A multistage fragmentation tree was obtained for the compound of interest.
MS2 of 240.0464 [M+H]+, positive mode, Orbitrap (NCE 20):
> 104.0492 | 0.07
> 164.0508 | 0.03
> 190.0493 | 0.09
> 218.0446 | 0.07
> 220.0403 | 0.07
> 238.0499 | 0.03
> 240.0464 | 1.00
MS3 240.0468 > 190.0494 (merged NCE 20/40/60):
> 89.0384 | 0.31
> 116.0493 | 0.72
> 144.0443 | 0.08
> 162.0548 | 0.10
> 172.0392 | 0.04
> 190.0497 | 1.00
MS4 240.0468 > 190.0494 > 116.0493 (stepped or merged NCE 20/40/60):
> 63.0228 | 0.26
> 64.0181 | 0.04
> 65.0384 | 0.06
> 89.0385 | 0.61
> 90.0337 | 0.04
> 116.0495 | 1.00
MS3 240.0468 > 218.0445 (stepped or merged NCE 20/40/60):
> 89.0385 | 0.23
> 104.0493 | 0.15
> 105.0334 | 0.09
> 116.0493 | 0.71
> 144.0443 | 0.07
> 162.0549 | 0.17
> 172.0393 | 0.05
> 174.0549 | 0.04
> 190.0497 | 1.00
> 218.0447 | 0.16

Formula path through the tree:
C11H8F2NO3+ -(CF2)-> C10H8NO3+ -(C2H2O3)-> C8H6N+
FORMULA: C11H7F2NO3
SMILES: O=C(O)c1oc(-c2ccccc2)nc1C(F)F
